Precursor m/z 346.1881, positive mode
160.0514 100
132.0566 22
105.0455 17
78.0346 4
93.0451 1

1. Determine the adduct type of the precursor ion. [M+H]+
2. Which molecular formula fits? C17H23N5O3
3. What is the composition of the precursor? C17H24N5O3+
4. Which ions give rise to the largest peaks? 160.0514 C8H6N3O+; 132.0566 C7H6N3+; 78.0346 C5H4N+
5. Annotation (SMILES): COC(=O)N1CCC(C(C)NC(=O)c2cnn3ccc(C)nc23)CC1
6. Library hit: methyl 4-[1-({5-methylpyrazolo[1,5-a]pyrimidin-3-yl}formamido)ethyl]piperidine-1-carboxylate
7. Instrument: Bruker timsTOF Pro 2
8. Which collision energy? 60 eV
9. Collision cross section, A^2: 179.4
